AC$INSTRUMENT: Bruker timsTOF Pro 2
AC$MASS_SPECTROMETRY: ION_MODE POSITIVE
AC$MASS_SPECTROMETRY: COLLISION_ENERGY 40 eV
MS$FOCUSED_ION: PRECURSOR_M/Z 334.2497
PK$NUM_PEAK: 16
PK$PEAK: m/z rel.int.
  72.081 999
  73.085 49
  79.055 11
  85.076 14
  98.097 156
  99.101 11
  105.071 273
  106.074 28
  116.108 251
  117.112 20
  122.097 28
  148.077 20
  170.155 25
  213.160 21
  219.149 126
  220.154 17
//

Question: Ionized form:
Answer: [M+H]+
Question: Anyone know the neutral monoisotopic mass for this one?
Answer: 333.2416
Question: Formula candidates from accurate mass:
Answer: C12H31N9S (+0.3 ppm), C19H31N3O2 (+2.4 ppm), C14H29F2N7 (-8.5 ppm); 11 CHNOPSFCl formulas within 10 ppm
Question: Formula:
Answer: C19H31N3O2
Question: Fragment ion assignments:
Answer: 219.149 C13H19N2O+; 116.108 C6H14NO+; 105.071 C8H9+; 98.097 C6H12N+; 72.081 C4H10N+
Question: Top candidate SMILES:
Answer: CC1CN(C(C)(C)CNC(=O)NCCc2ccccc2)CC(C)O1
